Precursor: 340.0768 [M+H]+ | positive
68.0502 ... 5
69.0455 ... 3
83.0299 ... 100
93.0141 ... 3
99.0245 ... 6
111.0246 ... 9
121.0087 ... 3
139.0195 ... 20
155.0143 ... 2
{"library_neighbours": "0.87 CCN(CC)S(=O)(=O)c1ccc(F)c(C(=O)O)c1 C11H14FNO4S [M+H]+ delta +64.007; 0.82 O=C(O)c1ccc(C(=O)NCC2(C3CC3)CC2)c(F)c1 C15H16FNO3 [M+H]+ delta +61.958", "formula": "C14H14FN3O4S", "fragments": "139.0195 C7H4FO2+; 111.0246 C6H4FO+; 69.0455 C3H5N2+; 68.0502 C4H6N+", "groups": "carboxylic acid; sulfonamide; benzene ring; pyrrolidine; pyrazole; aryl fluoride", "smiles": "O=C(O)c1ccc(F)c(S(=O)(=O)N2CCC(n3cccn3)C2)c1", "name": "4-fluoro-3-{[3-(1H-pyrazol-1-yl)pyrrolidin-1-yl]sulfonyl}benzoic acid", "instrument": "Bruker timsTOF Pro 2", "collision_energy": "60 eV", "ccs": "173.1"}
